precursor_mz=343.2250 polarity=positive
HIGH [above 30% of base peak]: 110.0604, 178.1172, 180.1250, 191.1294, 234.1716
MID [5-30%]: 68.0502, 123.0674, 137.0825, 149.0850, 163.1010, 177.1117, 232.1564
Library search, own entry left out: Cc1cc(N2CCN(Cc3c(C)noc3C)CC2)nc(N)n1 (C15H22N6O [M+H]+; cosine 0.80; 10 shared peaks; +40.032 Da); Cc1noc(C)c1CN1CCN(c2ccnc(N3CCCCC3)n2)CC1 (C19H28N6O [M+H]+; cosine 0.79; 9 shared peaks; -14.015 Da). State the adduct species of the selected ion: [M+H]+. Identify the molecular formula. C18H26N6O. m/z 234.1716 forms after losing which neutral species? C6H7NO. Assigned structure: Cc1noc(C)c1CN1CCN(c2cc(NCC3CC3)ncn2)CC1. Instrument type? Bruker timsTOF Pro 2. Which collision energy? 40 eV. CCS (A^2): 196.1.
